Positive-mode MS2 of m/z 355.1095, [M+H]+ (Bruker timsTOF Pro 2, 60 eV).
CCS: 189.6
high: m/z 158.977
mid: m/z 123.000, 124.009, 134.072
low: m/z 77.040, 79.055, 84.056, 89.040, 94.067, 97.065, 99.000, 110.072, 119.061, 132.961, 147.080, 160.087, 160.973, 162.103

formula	C16H20Cl2N4O
smiles	Cc1nnc(C2CC(O)C(CNCc3ccc(Cl)cc3Cl)C2)[nH]1
